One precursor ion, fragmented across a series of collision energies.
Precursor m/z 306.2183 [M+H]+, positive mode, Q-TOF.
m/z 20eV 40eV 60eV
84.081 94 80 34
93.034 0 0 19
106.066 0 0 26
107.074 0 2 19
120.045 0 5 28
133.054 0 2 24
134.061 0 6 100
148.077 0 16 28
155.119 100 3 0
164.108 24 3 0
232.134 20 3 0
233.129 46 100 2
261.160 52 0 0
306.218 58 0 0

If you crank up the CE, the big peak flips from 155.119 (C8H15N2O+) to 134.061 (C8H8NO+).
fragments: 261.160 C15H21N2O2+; 233.129 C13H17N2O2+; 232.134 C14H18NO2+; 164.108 C10H14NO+; 155.119 C8H15N2O+; 148.077 C9H10NO+; 134.061 C8H8NO+; 133.054 C8H7NO+
formula: C17H27N3O2
smiles: CCCOc1cccc(NC2CCN(C(=O)NCC)CC2)c1
